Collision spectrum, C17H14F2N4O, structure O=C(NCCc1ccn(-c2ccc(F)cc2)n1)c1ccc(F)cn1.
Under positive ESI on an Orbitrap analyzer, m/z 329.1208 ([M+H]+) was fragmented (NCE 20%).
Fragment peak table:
**LARGE (30-100%)** 189.0824 [C11H10FN2+],311.1105 [C17H13F2N4+],329.1210 [C17H15F2N4O+]
**SMALL (0-5%)** 156.0808 [C11H10N+]
